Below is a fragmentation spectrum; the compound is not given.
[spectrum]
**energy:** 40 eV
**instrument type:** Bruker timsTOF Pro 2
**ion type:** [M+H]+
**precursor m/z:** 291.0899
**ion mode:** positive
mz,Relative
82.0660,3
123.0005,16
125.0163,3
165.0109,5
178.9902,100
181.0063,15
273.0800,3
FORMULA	C15H15ClN2O2
SMILES	C1NCC2CN(C(=O)c3cc4cc(Cl)ccc4o3)CC12
NAME	(3aR,6aS)-2-(5-chloro-1-benzofuran-2-carbonyl)-octahydropyrrolo[3,4-c]pyrrole
